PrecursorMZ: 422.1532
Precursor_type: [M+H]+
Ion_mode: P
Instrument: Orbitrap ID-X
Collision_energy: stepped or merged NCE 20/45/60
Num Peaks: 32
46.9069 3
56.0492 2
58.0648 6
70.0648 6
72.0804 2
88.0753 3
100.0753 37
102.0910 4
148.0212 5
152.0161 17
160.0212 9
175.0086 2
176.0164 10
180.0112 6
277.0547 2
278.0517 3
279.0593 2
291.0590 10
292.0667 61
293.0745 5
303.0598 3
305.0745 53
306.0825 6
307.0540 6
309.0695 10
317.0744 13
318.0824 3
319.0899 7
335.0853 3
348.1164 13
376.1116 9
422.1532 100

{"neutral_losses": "C3H6O2 (C3H6O2 (methyl acetate or propionic acid)) to 348.1164", "formula": "C23H23N3O3S", "smiles": "ON=c1cc(-c2cc3sccc3cn2)oc2ccc(CCCN3CCOCC3)cc12", "name": "Foliglurax"}
